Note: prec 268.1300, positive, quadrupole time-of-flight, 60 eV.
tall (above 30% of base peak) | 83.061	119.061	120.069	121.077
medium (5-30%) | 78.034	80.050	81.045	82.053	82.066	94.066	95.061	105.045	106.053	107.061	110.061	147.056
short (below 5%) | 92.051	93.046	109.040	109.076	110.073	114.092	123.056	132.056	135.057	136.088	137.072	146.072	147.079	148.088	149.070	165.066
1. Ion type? [M+H]+
2. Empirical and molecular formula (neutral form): C12H17N3O4
3. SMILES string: c1(C2C(C(=O)O)CC(=O)N2CCOC)nccn1C
